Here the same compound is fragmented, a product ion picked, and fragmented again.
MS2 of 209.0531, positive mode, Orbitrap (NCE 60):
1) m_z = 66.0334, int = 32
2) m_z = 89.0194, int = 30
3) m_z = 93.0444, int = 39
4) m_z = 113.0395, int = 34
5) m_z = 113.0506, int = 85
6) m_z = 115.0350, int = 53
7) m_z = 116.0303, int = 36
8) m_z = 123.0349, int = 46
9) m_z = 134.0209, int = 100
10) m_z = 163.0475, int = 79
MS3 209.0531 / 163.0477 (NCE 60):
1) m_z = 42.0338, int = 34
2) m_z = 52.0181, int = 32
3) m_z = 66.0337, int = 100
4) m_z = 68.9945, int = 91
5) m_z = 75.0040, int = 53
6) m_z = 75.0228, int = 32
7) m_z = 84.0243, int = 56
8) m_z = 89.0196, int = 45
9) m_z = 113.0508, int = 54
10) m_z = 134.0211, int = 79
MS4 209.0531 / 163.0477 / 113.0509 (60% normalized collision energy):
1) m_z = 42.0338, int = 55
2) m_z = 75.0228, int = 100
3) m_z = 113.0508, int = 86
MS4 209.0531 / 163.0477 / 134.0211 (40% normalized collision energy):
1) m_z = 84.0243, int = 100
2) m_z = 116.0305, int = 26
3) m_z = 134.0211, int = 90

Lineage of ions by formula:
C7H8F3N2O2+, minus CH2O2 gives C6H6F3N2+, minus CF2 gives C5H6FN2+
C7H8F3N2O2+, minus CH2O2 gives C6H6F3N2+, minus CH3N gives C5H3F3N+
1. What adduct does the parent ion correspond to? [M+H]+
2. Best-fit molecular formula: C7H7F3N2O2
3. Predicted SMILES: Cc1cc(C(F)(F)F)nn1CC(=O)O
